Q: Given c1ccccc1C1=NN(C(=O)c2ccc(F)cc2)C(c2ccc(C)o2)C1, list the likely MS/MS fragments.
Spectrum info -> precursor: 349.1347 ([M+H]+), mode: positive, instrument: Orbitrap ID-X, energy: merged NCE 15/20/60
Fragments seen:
| Product m/z | Height [%] | annotation |
| :-: | :-: | :-: |
| 123.0236 | 100 | C7H4FO+ |
| 267.0929 | 40 | C16H12FN2O+ |
| 123.0340 | 13 |  |
| 349.1351 | 6 | C21H18FN2O2+ |
| 113.0393 | 5 |  |
